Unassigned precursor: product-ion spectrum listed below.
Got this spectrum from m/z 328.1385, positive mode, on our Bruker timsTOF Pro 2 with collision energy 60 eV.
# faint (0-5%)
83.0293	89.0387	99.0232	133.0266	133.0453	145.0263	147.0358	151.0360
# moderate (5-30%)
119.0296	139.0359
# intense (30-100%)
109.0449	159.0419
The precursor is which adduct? [M+H]+
Which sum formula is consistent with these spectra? C14H16F3N5O
Please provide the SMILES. C(F)(F)(F)c1cccc(Cn2nnnc2N2CCCOCC2)c1
